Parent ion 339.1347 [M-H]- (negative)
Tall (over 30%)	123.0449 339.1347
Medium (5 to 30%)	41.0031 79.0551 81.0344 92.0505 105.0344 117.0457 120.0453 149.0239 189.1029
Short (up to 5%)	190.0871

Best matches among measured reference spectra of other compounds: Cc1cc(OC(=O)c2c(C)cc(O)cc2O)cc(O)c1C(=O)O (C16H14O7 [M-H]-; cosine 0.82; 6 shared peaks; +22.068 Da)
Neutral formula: C19H20N2O4
Precursor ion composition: C19H19N2O4-
Which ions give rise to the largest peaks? 189.1029 C11H13N2O-, 149.0239 C8H5O3-, 123.0449 C7H7O2-, 120.0453 C7H6NO-, 92.0505 C6H6N-, 81.0344 C5H5O-, 79.0551 C6H7-, 41.0031 C2HO-
Detected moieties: amide, benzene ring, pyrrolidine
Tentative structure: Cc1cc(=O)oc(C)c1C(=O)Nc1ccccc1C(=O)N1CCCC1
Which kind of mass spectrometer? Orbitrap ID-X, MSn scans merged into one pseudo-MS2
Energy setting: stepped or merged NCE 20/40/45/60
